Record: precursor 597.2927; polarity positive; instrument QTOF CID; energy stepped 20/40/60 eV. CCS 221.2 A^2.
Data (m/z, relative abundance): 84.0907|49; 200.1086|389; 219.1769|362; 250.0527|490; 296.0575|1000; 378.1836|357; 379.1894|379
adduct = [2M+Na]+
neutral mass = 287.1521
precursor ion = C34H42N2NaO6+
fragments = 200.1086 C13H14NO+
formula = C17H21NO3
rdbe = 8
groups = methoxy, benzene ring
smiles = COCCc1ccc(OCc2noc3c2CCCC3)cc1
